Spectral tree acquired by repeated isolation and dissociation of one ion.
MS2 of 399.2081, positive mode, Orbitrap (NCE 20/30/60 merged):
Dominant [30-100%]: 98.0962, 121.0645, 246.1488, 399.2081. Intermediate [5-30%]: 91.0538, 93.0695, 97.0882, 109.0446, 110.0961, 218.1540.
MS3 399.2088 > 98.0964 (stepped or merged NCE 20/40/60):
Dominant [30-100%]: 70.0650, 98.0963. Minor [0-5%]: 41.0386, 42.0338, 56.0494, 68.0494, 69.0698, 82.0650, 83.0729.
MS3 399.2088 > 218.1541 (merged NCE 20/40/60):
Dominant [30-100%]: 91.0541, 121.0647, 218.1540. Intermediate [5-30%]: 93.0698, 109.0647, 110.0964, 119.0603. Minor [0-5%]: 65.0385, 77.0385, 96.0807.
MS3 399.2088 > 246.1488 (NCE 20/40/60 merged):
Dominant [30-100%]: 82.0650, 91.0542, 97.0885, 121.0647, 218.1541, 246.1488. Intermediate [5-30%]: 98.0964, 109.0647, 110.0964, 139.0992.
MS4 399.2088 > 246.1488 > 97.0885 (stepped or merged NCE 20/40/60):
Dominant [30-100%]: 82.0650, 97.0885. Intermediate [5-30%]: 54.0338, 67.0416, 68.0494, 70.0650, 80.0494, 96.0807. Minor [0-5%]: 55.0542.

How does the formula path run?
C23H28FN2O3+ -(C17H16FNO3)-> C6H12N+
C23H28FN2O3+ -(C9H8FNO2)-> C14H20NO+
C23H28FN2O3+ -(C8H8FNO)-> C15H20NO2+ -(C9H9O2)-> C6H11N+
- What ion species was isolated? [M+H]+
- Which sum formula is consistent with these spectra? C23H27FN2O3
- SMILES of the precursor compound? c1ccc(OCC(=O)N2CCCC(C)(C(=O)NCc3cccc(F)c3)C2)cc1C
- Name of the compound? N-[(3-FLUOROPHENYL)METHYL]-3-METHYL-1-[2-(3-METHYLPHENOXY)ACETYL]PIPERIDINE-3-CARBOXAMIDE
